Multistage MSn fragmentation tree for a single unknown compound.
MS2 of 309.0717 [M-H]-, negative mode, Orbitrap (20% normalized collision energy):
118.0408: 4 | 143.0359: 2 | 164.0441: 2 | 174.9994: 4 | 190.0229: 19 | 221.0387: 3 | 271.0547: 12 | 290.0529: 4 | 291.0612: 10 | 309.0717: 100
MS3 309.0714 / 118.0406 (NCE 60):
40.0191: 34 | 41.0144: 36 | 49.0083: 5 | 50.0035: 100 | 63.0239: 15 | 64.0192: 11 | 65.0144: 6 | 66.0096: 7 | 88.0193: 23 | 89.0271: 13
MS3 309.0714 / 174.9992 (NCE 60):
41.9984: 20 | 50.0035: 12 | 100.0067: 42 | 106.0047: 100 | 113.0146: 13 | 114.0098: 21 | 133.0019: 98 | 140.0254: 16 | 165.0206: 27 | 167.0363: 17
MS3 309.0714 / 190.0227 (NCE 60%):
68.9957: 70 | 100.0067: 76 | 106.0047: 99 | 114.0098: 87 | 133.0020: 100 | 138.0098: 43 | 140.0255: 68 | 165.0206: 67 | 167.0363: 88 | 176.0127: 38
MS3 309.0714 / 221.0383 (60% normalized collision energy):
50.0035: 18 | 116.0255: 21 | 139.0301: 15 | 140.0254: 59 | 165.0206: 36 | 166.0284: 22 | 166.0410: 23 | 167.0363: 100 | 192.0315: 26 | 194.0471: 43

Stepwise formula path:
C12H8F3N6O-, minus C6H4F3N3O gives C6H4N3-
Determine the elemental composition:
C12H9F3N6O
Enter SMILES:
Cn1cc(NC(=O)c2ccc3nncn3c2)c(C(F)(F)F)n1
